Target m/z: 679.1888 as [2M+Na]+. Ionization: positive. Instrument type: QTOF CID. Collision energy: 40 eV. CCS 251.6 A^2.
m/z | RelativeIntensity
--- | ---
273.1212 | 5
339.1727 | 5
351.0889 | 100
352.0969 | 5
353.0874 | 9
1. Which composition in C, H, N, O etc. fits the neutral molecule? C16H16N4O2S
2. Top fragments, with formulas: 351.0889 C16H16N4NaO2S+
3. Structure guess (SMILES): O=S(=O)(NCc1cn(-c2cccc3ccccc23)nn1)C1CC1
4. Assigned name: N-{[1-(naphthalen-1-yl)-1H-1,2,3-triazol-4-yl]methyl}cyclopropanesulfonamide
